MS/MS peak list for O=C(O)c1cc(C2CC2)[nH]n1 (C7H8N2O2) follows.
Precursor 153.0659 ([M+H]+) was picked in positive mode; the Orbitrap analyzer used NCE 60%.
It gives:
95.049 100
53.038 100
53.002 79
51.023 40
77.038 36
105.045 22
67.029 14
80.049 10
153.066 8
55.054 5
79.018 4
67.041 4
79.054 2
111.055 2
